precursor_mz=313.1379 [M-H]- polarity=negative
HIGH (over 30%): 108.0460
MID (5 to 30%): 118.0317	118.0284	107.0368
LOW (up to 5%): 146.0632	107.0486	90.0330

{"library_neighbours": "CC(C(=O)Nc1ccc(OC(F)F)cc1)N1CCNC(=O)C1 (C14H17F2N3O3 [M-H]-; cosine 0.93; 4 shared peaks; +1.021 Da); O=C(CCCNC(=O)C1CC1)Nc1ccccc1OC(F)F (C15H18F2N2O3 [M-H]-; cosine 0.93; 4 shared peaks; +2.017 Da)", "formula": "C15H20F2N2O3", "fragments": "118.0284 C7H4NO-, 108.0460 C6H6NO-, 107.0368 C6H5NO-", "smiles": "O(c1ccccc1NC(=O)C(C)N1CC(C)C(O)C1)C(F)F", "name": "N-[2-(difluoromethoxy)phenyl]-2-(3-hydroxy-4-methylpyrrolidin-1-yl)propanamide", "instrument": "Bruker timsTOF Pro 2", "collision_energy": "60 eV", "ccs": "169.5"}
